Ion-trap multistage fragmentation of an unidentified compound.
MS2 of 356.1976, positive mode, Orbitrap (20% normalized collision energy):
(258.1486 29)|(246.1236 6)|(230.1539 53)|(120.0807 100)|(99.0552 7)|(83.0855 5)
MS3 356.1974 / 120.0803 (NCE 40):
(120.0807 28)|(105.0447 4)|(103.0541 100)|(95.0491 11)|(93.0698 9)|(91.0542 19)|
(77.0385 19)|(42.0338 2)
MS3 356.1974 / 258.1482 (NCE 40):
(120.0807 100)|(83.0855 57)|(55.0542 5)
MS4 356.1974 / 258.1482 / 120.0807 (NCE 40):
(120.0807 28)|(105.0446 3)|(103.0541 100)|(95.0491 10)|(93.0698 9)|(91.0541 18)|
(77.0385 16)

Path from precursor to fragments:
C20H26N3O3+, minus C12H16N2O3 gives C8H10N+
C20H26N3O3+, minus C4H6N2O gives C16H20NO2+, minus C8H10O2 gives C8H10N+
1. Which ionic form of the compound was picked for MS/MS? [M+H]+
2. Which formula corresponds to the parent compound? C20H25N3O3
3. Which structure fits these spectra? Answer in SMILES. C1CCCC(C(=O)NC(Cc2ccccc2)C(=O)Nc2cc(C)on2)C1
